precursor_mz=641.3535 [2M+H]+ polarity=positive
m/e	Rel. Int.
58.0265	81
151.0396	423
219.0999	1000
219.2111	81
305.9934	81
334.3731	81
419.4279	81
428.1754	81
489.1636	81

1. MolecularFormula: C17H24N2O4
2. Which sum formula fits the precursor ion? C34H49N4O8+
3. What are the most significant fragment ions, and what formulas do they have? 219.0999 C13H15O3+, 151.0396 C8H7O3+
4. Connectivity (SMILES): C1CCC(Oc2cc(OC)ccc2C(=O)N(C)CCC(N)=O)C1
5. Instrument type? Bruker timsTOF Pro 2
6. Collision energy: 40 eV
7. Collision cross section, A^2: 233.0
